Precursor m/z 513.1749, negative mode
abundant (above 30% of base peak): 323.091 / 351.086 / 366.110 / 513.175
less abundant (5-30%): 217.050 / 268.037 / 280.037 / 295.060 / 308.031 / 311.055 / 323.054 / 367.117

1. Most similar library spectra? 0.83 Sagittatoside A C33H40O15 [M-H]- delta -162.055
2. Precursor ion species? [M-H]-
3. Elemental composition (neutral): C27H30O10
4. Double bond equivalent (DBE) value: 13
5. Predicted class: Flavonoids / Flavonoid glycosides
6. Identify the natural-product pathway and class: Shikimates and Phenylpropanoids; Flavonoids; Flavonols
7. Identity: Baohuoside I
8. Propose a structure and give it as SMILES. COc1ccc(-c2oc3c(CC=C(C)C)c(O)cc(O)c3c(=O)c2OC2OC(C)C(O)C(O)C2O)cc1
9. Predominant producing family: Berberidaceae
10. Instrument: Orbitrap ID-X
11. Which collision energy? NCE 20/45/60 merged
